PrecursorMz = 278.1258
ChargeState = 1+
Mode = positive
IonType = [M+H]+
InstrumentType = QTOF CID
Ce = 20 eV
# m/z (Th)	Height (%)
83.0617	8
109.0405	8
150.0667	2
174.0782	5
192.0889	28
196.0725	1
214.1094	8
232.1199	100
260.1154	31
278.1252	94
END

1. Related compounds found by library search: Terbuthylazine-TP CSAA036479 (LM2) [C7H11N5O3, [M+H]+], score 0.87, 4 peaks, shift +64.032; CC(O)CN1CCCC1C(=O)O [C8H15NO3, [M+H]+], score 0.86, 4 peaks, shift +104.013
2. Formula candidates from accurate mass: C11H20ClN3O3 (-2.9 ppm), C12H15N5O3 (+3.7 ppm), C12H23NO2S2 (+5.4 ppm), C7H16ClN9O (+6.8 ppm), C9H19N5O3S (-8.4 ppm); 16 CHNOPSFCl formulas within 10 ppm
3. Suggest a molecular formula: C12H15N5O3
4. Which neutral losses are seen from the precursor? H2O (water) to 260.1154, CH2O2 (formic acid (or H2O + CO)) to 232.1199
5. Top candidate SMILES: Cn1cc(C(=O)Nc2ccn(C(C)(C)C(=O)O)n2)cn1
